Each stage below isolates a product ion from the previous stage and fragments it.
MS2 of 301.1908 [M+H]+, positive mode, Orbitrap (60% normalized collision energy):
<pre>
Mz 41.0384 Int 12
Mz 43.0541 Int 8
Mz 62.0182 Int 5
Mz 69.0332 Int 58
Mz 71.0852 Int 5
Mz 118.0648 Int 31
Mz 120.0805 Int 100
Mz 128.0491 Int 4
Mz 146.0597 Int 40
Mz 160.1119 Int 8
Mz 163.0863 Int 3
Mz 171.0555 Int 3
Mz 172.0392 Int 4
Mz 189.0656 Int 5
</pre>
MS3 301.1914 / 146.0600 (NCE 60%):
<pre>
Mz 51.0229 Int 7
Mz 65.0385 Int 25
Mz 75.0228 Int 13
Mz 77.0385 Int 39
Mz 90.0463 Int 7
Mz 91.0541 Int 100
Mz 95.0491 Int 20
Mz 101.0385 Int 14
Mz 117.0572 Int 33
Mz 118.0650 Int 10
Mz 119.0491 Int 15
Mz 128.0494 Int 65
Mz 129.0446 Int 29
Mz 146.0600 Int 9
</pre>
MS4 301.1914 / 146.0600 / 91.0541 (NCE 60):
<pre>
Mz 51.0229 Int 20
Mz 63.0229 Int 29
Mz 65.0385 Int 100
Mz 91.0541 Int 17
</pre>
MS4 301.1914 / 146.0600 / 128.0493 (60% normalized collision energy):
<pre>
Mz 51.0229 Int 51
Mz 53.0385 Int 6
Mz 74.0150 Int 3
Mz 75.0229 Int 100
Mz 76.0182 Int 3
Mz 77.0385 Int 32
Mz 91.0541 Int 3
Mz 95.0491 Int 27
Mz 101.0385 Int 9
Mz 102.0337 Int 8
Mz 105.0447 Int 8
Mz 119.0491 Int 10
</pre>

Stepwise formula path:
C18H25N2O2+, minus C9H17NO gives C9H8NO+, minus C2HNO gives C7H7+
C18H25N2O2+, minus C9H17NO gives C9H8NO+, minus H2O gives C9H6N+
formula	C18H24N2O2
smiles	CC(C)CCNC(=O)c1cccc2c1CCN2C(=O)C1CC1
name	1-CYCLOPROPANECARBONYL-N-(3-METHYLBUTYL)-2,3-DIHYDRO-1H-INDOLE-4-CARBOXAMIDE
